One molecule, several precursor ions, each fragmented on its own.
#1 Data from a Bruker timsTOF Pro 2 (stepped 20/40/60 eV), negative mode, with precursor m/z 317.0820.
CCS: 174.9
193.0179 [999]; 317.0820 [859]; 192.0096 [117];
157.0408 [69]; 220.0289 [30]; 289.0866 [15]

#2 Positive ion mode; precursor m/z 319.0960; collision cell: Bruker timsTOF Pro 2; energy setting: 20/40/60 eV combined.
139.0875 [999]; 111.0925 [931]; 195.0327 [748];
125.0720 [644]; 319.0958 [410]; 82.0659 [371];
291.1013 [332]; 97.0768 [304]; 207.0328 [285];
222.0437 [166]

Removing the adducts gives 318.0893 from 317.0820 as [M-H]-; 318.0887 from 319.0960 as [M+H]+.
MolecularFormula:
C15H15ClN4O2
Dominant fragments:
from the [M+H]+ precursor, 195.0327 C9H8ClN2O+, 139.0875 C7H11N2O+, 125.0720 C6H9N2O+, 111.0925 C6H11N2+, 82.0659 C5H8N+
Best-matching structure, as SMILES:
O=C1CN(Cc2nc3ccc(Cl)cc3c(=O)[nH]2)CC2(CC2)N1
Molecule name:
6-chloro-2-({5-oxo-4,7-diazaspiro[2.5]octan-7-yl}methyl)-3,4-dihydroquinazolin-4-one
